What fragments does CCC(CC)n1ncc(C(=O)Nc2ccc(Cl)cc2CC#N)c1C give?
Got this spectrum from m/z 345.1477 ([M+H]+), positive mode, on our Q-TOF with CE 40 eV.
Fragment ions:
83.061:3 109.040:100 132.069:13 167.038:45
